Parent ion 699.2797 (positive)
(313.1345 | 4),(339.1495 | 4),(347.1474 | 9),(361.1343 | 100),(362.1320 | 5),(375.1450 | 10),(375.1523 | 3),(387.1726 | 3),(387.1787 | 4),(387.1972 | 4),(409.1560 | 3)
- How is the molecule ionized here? [2M+Na]+
- what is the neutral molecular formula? C17H20F2N2O3
- Instrument: Bruker timsTOF Pro 2
- Which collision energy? stepped 20/40/60 eV
- Collision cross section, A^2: 259.6
